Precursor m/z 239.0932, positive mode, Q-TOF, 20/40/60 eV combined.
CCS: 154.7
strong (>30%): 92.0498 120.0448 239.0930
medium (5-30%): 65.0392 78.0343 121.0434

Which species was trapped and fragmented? [M+H]+. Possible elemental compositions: C10H19FOS2 (-0.9 ppm), C13H10N4O (+1.9 ppm), C9H18O5S (-6.6 ppm), C10H16F2O2S (+8.5 ppm), C8H16FN2O3P (-9.8 ppm); 14 CHNOPSFCl formulas within 10 ppm. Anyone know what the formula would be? C13H10N4O. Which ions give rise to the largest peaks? 92.0498 C6H6N+; 78.0343 C5H4N+. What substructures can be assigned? pyridine. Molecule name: 4-methyl-3-[3-(pyridin-2-yl)-1,2,4-oxadiazol-5-yl]pyridine. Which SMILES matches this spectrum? Cc1ccncc1-c1nc(-c2ccccn2)no1.
